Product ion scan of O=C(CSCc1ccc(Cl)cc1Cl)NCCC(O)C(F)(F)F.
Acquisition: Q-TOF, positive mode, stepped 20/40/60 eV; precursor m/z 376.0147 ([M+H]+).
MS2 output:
Mass	Intensity	Ion
89.0389	20	C7H5+
123.0001	65	C7H4Cl+
124.0075	29	C7H5Cl+
144.0636	71	C4H9F3NO+
158.9769	999
376.0156	79	C13H15Cl2F3NO2S+
CCS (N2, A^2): 171.6
